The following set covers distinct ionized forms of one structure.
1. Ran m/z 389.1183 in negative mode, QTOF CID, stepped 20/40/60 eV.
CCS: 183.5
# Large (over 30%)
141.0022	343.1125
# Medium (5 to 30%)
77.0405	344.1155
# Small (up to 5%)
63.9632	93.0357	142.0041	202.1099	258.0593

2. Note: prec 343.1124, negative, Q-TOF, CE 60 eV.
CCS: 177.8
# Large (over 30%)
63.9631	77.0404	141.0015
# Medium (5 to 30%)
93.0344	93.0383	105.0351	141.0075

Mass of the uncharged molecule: 344.1201 from 389.1183 as [M+HCOO]-, 344.1197 from 343.1124 as [M-H]-.
{"formula": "C18H20N2O3S", "fragments": "from the [M+HCOO]- precursor, 343.1125 C18H19N2O3S-; 258.0593 C14H12NO2S-; 141.0022 C6H5O2S-; 77.0405 C6H5-", "smiles": "O=C(CNc1cccc(CS(=O)(=O)c2ccccc2)c1)NC1CC1"}
